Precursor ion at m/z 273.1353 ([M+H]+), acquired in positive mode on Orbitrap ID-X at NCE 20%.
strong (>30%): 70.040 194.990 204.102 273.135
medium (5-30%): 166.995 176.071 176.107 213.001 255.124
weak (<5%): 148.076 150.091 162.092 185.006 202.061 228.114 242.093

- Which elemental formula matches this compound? C14H16N4O2
- Degree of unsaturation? 9
- Structure, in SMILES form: CC(C(=O)N1CCCc2cccc(O)c21)n1cncn1
- What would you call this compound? 1-(8-hydroxy-1,2,3,4-tetrahydroquinolin-1-yl)-2-(1H-1,2,4-triazol-1-yl)propan-1-one
